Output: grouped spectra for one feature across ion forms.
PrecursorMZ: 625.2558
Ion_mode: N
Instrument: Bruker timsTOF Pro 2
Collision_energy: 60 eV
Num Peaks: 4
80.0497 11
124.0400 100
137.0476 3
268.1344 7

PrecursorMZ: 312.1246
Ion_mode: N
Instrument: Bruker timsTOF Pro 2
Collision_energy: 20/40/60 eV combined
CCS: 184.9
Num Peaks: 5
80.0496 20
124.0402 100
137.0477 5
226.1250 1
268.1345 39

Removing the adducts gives 313.1315 from 625.2558 as [2M-H]-, 313.1319 from 312.1246 as [M-H]-.
{"formula": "C18H19NO4", "fragments": "from the [2M-H]- precursor, 268.1344 C17H18NO2-; 124.0400 C6H6NO2-; 80.0497 C5H6N-", "smiles": "Cc1cc(C(=O)O)oc1C(=O)NCC(c1ccccc1)C1CC1"}
